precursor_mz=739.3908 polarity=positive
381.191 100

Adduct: [2M+Na]+
Formula: C19H26N4O3
Instrument: Bruker timsTOF Pro 2
Collision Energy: 20/40/60 eV combined
Ccs: 262.2
